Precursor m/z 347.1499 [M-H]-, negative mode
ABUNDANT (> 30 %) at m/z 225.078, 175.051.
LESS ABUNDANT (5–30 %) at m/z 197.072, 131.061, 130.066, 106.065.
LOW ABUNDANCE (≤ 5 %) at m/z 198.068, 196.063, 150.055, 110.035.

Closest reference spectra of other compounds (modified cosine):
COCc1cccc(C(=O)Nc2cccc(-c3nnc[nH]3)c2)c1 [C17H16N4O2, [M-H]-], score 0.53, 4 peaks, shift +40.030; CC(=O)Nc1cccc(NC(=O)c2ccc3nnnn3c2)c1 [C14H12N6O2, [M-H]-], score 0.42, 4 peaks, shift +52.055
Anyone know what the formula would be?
C20H20N4O2
Any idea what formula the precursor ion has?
C20H19N4O2-
Assign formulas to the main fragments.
225.078 C12H9N4O-; 198.068 C11H8N3O-; 175.051 C9H7N2O2-; 131.061 C8H7N2-; 130.066 C9H8N-; 106.065 C7H8N-
Identify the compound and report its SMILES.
c1(NC(=O)c2cc[nH]n2)cccc(C)c1C(=O)NCCc1ccccc1
Instrument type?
Bruker timsTOF Pro 2
Collision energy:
40 eV
CCS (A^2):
207.9
